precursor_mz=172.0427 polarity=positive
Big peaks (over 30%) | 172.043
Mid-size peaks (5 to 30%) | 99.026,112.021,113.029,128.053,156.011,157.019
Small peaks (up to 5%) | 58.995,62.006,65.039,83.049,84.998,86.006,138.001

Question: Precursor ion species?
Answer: [M+H]+
Question: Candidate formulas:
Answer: C7H9NO2S (+0.1 ppm), C5H3F2N5 (-1.3 ppm)
Question: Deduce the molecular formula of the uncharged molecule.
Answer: C7H9NO2S
Question: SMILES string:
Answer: CC(C)c1ncsc1C(=O)O
Question: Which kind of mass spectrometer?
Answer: Orbitrap ID-X
Question: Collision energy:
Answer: NCE 20/45/60 merged
